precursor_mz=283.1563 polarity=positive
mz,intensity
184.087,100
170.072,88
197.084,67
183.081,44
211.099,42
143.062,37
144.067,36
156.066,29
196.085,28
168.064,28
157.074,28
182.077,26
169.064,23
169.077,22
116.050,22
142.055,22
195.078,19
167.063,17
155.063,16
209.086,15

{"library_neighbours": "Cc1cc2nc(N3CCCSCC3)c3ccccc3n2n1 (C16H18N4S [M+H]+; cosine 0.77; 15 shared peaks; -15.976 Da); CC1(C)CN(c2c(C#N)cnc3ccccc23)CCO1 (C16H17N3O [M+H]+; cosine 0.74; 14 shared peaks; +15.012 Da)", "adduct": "[M+H]+", "formula": "C16H18N4O", "precursor_ion": "C16H19N4O+", "smiles": "CC1COCCN(c2cccc(-n3cccn3)c2C#N)C1", "instrument": "Bruker timsTOF Pro 2", "collision_energy": "40 eV"}
